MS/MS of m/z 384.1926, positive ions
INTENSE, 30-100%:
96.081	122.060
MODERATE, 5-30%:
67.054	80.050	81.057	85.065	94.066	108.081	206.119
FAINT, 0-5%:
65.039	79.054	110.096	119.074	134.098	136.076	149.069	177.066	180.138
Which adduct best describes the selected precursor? [M+H]+. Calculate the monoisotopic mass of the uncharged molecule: 383.1845. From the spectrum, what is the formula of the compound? C21H25N3O4. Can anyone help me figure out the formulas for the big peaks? 206.119 C12H16NO2+, 122.060 C7H8NO+, 96.081 C6H10N+. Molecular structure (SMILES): Cc1cc(C(=O)Nc2ccc3c(c2)NC(=O)C(C)O3)c(C)n1C1CCCOC1. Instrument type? Bruker timsTOF Pro 2. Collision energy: 60 eV. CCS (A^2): 203.5.
